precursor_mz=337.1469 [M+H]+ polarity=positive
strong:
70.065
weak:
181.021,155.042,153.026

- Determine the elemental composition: C16H18F2N4O2
- Give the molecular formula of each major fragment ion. 70.065 C4H8N+
- Key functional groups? urea; benzene ring; pyrrolidine; aryl fluoride
- Proper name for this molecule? 2-[3-(2,4-DIFLUOROPHENYL)-1,2,4-OXADIAZOL-5-YL]-N-(PROPAN-2-YL)PYRROLIDINE-1-CARBOXAMIDE
- Translate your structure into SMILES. c1(C2CCCN2C(=O)NC(C)C)nc(-c2ccc(F)cc2F)no1
- MS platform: Orbitrap ID-X
- Collision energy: NCE 60
